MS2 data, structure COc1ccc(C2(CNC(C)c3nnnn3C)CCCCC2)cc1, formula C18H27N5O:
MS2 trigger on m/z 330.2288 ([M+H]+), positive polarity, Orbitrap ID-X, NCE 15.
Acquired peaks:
44.0495 8 C2H6N+
121.0649 15 C8H9O+
128.0930 3 C4H10N5+
203.1432 16 C14H19O+
246.1854 100 C16H24NO+
